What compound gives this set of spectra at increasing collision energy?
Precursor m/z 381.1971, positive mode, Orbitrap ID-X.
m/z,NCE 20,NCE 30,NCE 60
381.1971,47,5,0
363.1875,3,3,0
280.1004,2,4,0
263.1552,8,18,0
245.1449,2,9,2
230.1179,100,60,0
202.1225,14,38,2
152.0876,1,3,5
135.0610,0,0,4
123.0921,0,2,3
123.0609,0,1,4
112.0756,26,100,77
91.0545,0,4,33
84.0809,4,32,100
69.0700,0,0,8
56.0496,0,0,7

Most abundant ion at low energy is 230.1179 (C14H16NO2+); at high energy it is 84.0809 (C5H10N+).
ADDUCT: [M+H-H2O]+
FRAGMENTS: 263.1552 C15H20FN2O+, 230.1179 C14H16NO2+, 202.1225 C13H16NO+, 112.0756 C6H10NO+, 91.0545 C7H7+, 84.0809 C5H10N+
FORMULA: C23H27FN2O3
SMILES: CC(O)(CNC(=O)C1CCCN(C(=O)Cc2ccccc2)C1)c1ccc(F)cc1
